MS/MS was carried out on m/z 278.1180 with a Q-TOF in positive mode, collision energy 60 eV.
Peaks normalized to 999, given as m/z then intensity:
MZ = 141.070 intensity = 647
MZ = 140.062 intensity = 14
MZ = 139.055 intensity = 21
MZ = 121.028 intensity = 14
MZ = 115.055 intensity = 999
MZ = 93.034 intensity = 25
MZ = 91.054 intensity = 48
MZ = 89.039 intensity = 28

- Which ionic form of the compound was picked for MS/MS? [M+H]+
- Which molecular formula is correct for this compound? C18H15NO2
- Translate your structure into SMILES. O=C(NCc1ccc2ccccc2c1)c1cccc(O)c1
